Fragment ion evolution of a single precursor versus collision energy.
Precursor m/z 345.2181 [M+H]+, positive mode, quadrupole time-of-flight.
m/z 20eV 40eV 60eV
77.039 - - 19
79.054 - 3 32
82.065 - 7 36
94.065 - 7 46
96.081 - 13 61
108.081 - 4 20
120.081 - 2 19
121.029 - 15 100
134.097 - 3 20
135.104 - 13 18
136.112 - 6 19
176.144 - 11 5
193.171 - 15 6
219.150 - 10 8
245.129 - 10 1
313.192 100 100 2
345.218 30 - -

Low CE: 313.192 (C19H25N2O2+) most intense. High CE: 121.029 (C7H5O2+) most intense.
FRAGMENTS: 313.192 C19H25N2O2+; 245.129 C14H17N2O2+; 193.171 C12H21N2+; 176.144 C12H18N+; 136.112 C9H14N+; 135.104 C9H13N+; 134.097 C9H12N+; 121.029 C7H5O2+
FORMULA: C20H28N2O3
SMILES: COC(C)(CN1CCC2(CC1)CNC(=O)c1ccccc1O2)C1CC1
